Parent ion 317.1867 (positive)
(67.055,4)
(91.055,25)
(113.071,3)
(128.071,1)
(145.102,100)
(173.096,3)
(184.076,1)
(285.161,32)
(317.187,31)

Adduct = [M+H]+
Candidate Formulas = C18H24N2O3 (+2.3 ppm), C8H25FN8O2S (-3.5 ppm), C16H21FN6 (-5.5 ppm), C12H25N6O2P (+5.6 ppm), C11H21FN8O2 (+7.2 ppm); 24 CHNOPSFCl formulas within 10 ppm
Formula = C18H24N2O3
Fragments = 285.161 C17H21N2O2+; 145.102 C11H13+; 91.055 C7H7+
Smiles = COC(=O)N1CCC(NC(=O)C2(Cc3ccccc3)CCC2)C1
Name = methyl 3-(1-benzylcyclobutaneamido)pyrrolidine-1-carboxylate
Instrument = Bruker timsTOF Pro 2
Collision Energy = 20 eV
Ccs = 172.6
